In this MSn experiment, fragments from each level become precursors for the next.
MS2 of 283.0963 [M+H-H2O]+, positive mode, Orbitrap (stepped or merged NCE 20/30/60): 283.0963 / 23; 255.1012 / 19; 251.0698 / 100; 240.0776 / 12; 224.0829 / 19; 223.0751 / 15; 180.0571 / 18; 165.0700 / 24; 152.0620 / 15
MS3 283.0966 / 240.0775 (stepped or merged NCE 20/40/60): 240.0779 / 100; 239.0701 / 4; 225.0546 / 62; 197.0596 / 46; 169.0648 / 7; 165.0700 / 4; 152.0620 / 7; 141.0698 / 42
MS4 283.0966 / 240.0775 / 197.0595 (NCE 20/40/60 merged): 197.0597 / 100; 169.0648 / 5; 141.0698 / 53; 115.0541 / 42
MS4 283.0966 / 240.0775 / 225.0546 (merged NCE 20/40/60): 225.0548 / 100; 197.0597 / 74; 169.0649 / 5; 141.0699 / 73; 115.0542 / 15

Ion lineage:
C17H15O4+, minus C2H3O gives C15H12O3+, minus C2H3O gives C13H9O2+
C17H15O4+, minus C2H3O gives C15H12O3+, minus CH3 gives C14H9O3+
{"formula": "C17H16O5", "name": "3-[(2,3-dimethoxyphenyl)(hydroxy)methyl]-2-benzofuran-1(3H)-one", "smiles": "c1(C(O)C2OC(=O)c3ccccc32)cccc(OC)c1OC"}
